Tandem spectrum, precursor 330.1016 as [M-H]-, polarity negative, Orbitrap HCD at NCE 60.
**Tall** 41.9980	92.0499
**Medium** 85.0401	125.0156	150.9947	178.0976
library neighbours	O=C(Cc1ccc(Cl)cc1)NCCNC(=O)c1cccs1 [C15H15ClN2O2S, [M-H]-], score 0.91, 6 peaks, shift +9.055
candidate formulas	C17H18ClN3O2 (+0.4 ppm), C13H19FN3O4P (-2.6 ppm), C15H17N5O2S (-4.3 ppm), C11H18F4N3O2P (+4.8 ppm); 25 CHNOPSFCl formulas within 5 ppm
formula	C17H18ClN3O2
smiles	Cc1ccc(C(=O)NCCNC(=O)Cc2ccc(Cl)cc2)cn1
